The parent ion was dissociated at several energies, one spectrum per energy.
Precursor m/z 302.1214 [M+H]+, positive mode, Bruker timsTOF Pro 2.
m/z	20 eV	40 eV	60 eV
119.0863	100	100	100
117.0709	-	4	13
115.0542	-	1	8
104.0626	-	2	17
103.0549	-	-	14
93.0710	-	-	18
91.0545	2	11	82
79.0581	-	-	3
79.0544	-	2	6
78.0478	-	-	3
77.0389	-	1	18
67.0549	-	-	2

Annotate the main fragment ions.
119.0863 C9H11+; 117.0709 C9H9+; 104.0626 C8H8+; 103.0549 C8H7+; 93.0710 C7H9+; 91.0545 C7H7+; 77.0389 C6H5+
Formula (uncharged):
C17H19NO2S
Output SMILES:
Cc1ccc(C)c(CS(=O)CC(=O)Nc2ccccc2)c1
